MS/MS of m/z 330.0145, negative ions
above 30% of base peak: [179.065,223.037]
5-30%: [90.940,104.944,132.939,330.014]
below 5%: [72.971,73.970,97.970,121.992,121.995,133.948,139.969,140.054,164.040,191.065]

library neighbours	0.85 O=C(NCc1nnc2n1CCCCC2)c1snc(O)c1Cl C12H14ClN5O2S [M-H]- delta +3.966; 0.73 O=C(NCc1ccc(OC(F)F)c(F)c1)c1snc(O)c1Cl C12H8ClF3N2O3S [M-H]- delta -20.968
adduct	[M-H]-
neutral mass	331.0216
candidate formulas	C12H14ClN3O2S2 (+0.5 ppm), C16H8F2NO3P (+2.4 ppm), C10H10F4NO5P (-4.5 ppm); 99 CHNOPSFCl formulas within 10 ppm
formula	C12H14ClN3O2S2
fragments	179.065 C9H11N2S-; 140.054 C7H10NS-; 132.939 C3ClNOS-; 104.944 C2ClNS-
smiles	CC(C)(C)c1csc(CNC(=O)c2snc(O)c2Cl)n1
name	N-[(4-tert-butyl-1,3-thiazol-2-yl)methyl]-4-chloro-3-hydroxy-1,2-thiazole-5-carboxamide
instrument	Bruker timsTOF Pro 2
collision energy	40 eV
ccs	197.8
